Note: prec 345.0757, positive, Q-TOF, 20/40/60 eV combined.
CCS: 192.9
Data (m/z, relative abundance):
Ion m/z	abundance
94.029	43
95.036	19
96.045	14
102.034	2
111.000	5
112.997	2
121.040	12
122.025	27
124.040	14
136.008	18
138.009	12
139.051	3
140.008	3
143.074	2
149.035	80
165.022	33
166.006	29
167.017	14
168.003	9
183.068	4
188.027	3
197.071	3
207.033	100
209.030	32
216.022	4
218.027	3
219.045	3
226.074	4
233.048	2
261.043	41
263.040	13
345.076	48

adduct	[M+H]+
formula	C16H13ClN4O3
smiles	Cc1nc(C(NC(=O)c2cncc(O)c2)c2ccc(Cl)cc2)no1
name	N-[(4-chlorophenyl)(5-methyl-1,2,4-oxadiazol-3-yl)methyl]-5-hydroxypyridine-3-carboxamide
